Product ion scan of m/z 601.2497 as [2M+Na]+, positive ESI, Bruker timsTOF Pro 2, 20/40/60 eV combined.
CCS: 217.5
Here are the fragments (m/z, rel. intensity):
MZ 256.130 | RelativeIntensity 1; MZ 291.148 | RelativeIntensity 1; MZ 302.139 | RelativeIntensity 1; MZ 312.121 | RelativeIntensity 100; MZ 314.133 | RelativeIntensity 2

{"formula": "C16H19NO4", "precursor_ion": "C32H38N2NaO8+", "smiles": "O=C(O)C1CN(C(=O)C2CCCc3ccccc32)CCO1", "name": "4-(1,2,3,4-tetrahydronaphthalene-1-carbonyl)morpholine-2-carboxylic acid"}
